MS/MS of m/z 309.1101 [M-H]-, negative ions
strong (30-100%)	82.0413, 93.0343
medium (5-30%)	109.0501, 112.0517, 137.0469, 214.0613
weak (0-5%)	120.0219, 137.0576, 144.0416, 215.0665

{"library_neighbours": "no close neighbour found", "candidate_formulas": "C11H19FN2O7 (-0.8 ppm), C15H14N6O2 (-1.4 ppm), C17H23ClOS (+5.0 ppm), C11H22N2O6S (-8.0 ppm); 44 CHNOPSFCl formulas within 10 ppm", "formula": "C15H14N6O2", "fragments": "214.0613 C11H8N3O2-, 137.0469 C5H5N4O-, 120.0219 C5H2N3O-, 112.0517 C4H6N3O-, 109.0501 C4H5N4-, 93.0343 C6H5O-, 82.0413 C3H4N3-", "smiles": "Cc1n[nH]c(CNC(=O)c2cnc(Oc3ccccc3)cn2)n1", "name": "N-[(3-methyl-1H-1,2,4-triazol-5-yl)methyl]-5-phenoxypyrazine-2-carboxamide", "instrument": "Bruker timsTOF Pro 2", "collision_energy": "40 eV", "ccs": "186.9"}
